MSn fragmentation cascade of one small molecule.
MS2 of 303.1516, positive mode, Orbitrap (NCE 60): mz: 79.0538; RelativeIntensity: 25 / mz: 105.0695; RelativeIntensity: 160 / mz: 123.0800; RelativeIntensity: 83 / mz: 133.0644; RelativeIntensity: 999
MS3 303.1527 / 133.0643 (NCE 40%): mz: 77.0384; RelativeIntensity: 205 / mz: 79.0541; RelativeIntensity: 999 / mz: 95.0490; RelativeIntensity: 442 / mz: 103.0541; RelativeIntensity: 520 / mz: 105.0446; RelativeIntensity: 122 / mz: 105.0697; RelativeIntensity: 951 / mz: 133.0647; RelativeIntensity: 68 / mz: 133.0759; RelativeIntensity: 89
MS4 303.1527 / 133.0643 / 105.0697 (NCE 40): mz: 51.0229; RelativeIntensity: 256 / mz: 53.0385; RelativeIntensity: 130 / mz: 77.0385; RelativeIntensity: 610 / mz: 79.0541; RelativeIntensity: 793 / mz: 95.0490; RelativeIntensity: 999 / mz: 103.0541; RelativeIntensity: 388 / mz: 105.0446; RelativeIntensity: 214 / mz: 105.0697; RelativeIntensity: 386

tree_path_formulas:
C17H23N2OS+, minus C8H14N2S gives C9H9O+, minus CO gives C8H9+
{"adduct": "[M+H]+", "formula": "C17H22N2OS", "smiles": "c1(C(CNC(=O)c2ccc(C)c(C)c2)N(C)C)ccsc1"}
